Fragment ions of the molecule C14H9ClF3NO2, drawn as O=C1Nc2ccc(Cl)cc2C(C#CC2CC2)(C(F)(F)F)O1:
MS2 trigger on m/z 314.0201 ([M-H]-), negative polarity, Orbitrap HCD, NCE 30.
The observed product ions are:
314.019 5; 250.023 10; 247.973 2; 244.016 43; 241.998 22; 230.017 3; 221.992 3; 216.021 8; 200.026 8; 161.022 3; 68.995 100
